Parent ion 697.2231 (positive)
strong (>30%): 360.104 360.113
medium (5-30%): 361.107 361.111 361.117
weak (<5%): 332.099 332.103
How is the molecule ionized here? [2M+Na]+
Monoisotopic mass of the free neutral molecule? 337.1175
Neutral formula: C17H15N5O3
Instrument: Bruker timsTOF Pro 2
Which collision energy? 20 eV
